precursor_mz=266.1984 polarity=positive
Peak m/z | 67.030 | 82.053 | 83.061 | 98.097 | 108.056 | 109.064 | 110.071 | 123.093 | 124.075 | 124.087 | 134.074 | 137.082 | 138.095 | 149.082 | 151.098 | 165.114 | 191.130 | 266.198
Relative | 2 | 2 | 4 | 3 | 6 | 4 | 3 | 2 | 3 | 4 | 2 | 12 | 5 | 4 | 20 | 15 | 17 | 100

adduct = [M+H]+
formula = C13H23N5O
groups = alcohol; tertiary amine; piperazine; pyrimidine
smiles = Cc1cc(N2CCN(CC(C)O)C(C)C2)nc(N)n1
instrument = Bruker timsTOF Pro 2
collision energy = 20/40/60 eV combined
ccs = 167.8
